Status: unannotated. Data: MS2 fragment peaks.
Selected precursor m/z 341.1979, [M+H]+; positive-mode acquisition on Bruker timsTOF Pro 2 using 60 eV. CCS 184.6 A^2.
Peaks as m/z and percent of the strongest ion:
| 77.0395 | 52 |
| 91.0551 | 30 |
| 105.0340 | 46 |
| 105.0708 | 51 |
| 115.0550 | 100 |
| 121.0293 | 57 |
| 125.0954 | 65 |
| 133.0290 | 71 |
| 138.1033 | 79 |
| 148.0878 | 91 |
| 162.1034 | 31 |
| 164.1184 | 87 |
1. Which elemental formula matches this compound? C19H24N4O2
2. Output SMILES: CC(C)c1nnc2n1CC(NC(=O)c1ccccc1OC1CC1)CC2
3. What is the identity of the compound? 2-cyclopropoxy-N-[3-(propan-2-yl)-5H,6H,7H,8H-[1,2,4]triazolo[4,3-a]pyridin-6-yl]benzamide
